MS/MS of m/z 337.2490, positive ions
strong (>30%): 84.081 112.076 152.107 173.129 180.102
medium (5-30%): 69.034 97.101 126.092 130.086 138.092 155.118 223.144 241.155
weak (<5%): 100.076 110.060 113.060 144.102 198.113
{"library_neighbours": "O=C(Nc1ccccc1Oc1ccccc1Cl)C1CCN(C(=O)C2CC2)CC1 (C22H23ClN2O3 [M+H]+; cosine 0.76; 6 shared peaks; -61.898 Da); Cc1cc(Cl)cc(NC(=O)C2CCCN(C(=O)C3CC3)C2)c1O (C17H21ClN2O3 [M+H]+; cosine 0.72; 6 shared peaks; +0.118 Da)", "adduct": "[M+H]+", "formula": "C19H32N2O3", "smiles": "O=C(NCCOC1CCCCCC1)C1CCCN(C(=O)C2CC2)C1", "name": "N-[2-(cycloheptyloxy)ethyl]-1-cyclopropanecarbonylpiperidine-3-carboxamide", "instrument": "Bruker timsTOF Pro 2", "collision_energy": "40 eV", "ccs": "188.1"}
